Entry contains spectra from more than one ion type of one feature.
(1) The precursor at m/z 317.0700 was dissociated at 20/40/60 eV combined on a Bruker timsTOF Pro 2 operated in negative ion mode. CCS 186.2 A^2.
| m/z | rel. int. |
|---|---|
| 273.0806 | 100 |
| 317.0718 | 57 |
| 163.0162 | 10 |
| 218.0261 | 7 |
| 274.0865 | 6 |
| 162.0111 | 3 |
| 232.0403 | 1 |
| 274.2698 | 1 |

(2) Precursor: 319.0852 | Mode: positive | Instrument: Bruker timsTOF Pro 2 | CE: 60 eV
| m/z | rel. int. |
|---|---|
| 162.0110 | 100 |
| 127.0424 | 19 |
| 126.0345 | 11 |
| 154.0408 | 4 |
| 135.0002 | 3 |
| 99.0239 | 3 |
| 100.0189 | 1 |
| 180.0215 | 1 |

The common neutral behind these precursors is 318.0773 from 317.0700 as [M-H]-, 318.0779 from 319.0852 as [M+H]+.
Q: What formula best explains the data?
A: C16H15ClN2O3
Q: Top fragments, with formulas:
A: from the [M-H]- precursor, 273.0806 C15H14ClN2O-, 162.0111 C9H5ClN-
Q: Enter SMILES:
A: O=C(O)C1CCCN(C(=O)c2ccc3ccc(Cl)cc3n2)C1
Q: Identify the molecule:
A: 1-(7-chloroquinoline-2-carbonyl)piperidine-3-carboxylic acid
